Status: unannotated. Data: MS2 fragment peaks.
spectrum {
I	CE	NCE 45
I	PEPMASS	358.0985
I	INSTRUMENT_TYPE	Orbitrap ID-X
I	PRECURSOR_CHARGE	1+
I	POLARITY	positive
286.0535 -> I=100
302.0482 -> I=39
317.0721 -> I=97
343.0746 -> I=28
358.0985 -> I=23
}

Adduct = [M+H]+
Formula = C16H12F5N3O
Smiles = COc1ccc(-c2c(C)nn3c(C(F)(F)F)cc(C)nc23)c(F)c1F
